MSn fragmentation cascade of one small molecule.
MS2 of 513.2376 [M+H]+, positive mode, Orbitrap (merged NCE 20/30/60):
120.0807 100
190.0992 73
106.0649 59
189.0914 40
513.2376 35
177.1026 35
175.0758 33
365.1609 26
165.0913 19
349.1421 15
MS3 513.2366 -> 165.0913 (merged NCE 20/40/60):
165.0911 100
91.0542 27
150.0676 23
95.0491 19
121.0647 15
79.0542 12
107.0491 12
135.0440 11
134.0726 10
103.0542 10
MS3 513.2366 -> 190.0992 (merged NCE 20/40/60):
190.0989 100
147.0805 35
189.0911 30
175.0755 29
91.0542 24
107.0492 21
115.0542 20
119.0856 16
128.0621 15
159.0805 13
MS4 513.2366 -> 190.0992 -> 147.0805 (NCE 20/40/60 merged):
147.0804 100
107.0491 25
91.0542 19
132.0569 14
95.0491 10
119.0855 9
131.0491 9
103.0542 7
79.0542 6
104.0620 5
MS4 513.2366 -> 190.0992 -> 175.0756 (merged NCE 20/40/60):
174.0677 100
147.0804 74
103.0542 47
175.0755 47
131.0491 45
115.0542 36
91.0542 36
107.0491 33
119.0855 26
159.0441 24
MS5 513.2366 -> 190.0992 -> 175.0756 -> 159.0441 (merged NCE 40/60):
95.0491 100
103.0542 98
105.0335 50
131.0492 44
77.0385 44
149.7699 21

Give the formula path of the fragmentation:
C29H32F3N2O3+ -(C19H19F3N2O)-> C10H13O2+
C29H32F3N2O3+ -(C17H18F3N2O)-> C12H14O2+ -(C2H3O)-> C10H11O+
C29H32F3N2O3+ -(C17H18F3N2O)-> C12H14O2+ -(CH3)-> C11H11O2+ -(CH4)-> C10H7O2+
1. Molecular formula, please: C29H31F3N2O3
2. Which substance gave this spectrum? Almorexant
3. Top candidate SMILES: CNC(=O)C(c1ccccc1)N1CCc2cc(OC)c(OC)cc2C1CCc1ccc(C(F)(F)F)cc1
